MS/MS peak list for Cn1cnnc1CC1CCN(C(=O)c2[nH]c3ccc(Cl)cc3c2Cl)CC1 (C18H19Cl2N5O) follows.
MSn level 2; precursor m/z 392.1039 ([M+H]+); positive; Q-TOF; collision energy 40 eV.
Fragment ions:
110.072, 26 = C5H8N3+; 136.088, 21 = C7H10N3+; 164.119, 630 = C9H14N3+; 181.146, 999 = C9H17N4+; 183.972, 44 = C8H4Cl2N+; 207.125, 297 = C10H15N4O+; 211.967, 311 = C9H4Cl2NO+
